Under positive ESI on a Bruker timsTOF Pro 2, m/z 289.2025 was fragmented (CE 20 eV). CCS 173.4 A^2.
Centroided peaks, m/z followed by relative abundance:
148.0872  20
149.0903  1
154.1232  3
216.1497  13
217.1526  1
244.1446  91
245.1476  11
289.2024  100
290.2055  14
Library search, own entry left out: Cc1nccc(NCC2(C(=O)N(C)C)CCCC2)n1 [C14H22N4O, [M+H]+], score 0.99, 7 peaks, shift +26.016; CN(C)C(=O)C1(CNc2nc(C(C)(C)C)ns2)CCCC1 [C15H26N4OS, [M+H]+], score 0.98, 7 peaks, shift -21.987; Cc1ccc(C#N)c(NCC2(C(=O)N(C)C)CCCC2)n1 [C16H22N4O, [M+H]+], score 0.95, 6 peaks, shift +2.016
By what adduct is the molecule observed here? [M+H]+
How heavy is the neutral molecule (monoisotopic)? 288.1950
Candidate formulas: C16H24N4O (+0.7 ppm), C16H32S2 (+2.4 ppm), C13H25FN4O2 (-3.2 ppm), C15H28O5 (+5.4 ppm); 8 CHNOPSFCl formulas within 10 ppm
Which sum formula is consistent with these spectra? C16H24N4O
Give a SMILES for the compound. CN(C)C(=O)C1(CNc2ccnc(C3CC3)n2)CCCC1
